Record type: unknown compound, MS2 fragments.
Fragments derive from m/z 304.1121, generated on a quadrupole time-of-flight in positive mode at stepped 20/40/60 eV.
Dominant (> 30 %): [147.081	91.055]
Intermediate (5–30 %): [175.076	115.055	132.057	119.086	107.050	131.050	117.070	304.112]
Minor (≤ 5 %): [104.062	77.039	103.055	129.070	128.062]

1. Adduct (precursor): [M+H]+
2. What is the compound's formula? C15H17N3O2S
3. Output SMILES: COc1ccccc1C1(C(=O)N(C)c2nnc(C)s2)CC1
